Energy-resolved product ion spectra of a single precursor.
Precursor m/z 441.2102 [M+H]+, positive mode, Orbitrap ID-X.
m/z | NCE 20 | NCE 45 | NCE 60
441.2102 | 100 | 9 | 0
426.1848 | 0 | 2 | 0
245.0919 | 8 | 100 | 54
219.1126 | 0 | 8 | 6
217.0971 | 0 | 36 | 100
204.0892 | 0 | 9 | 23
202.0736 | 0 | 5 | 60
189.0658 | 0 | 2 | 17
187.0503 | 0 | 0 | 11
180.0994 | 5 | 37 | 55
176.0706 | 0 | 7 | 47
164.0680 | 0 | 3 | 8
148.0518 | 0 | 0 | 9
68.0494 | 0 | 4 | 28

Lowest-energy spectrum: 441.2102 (C21H28F3N4O3+) on top. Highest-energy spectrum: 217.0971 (C12H13N2O2+) on top.
Fragments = 245.0919 C13H13N2O3+, 217.0971 C12H13N2O2+, 204.0892 C11H12N2O2+, 202.0736 C11H10N2O2+, 180.0994 C8H13F3N+, 68.0494 C4H6N+
Formula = C21H27F3N4O3
Smiles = COc1ccc(OC)c(-c2cc(C(=O)NCC3CCN(CC(F)(F)F)CC3)n(C)n2)c1
